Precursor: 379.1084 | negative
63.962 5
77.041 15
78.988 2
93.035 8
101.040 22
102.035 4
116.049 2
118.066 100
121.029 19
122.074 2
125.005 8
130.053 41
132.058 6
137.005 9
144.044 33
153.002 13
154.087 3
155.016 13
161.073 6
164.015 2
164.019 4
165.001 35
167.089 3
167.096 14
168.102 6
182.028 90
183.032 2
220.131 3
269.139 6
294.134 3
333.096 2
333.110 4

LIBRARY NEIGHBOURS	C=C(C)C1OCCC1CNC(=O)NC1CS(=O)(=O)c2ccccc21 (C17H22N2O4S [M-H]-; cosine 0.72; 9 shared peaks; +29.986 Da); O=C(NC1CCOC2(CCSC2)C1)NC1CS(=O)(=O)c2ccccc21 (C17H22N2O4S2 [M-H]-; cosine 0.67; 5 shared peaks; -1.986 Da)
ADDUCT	[M+HCOO]-
FORMULA	C15H18N4O3S
PRECURSOR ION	C16H19N4O5S-
FRAGMENTS	182.028 C8H8NO2S-; 130.053 C8H6N2-; 118.066 C8H8N-
SMILES	Cc1c(CNC(=O)NC2CS(=O)(=O)c3ccccc32)cnn1C
INSTRUMENT	Bruker timsTOF Pro 2
COLLISION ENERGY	40 eV
CCS	189.4
